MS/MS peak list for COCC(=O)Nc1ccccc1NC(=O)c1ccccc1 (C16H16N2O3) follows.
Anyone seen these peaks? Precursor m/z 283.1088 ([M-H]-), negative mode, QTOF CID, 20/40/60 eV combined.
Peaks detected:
[133.041,0.50] = C7H5N2O-
[161.072,0.03] = C9H9N2O-
[193.077,0.81] = C13H9N2-
[211.088,1.00] = C13H11N2O-
[283.109,0.69] = C16H15N2O3-
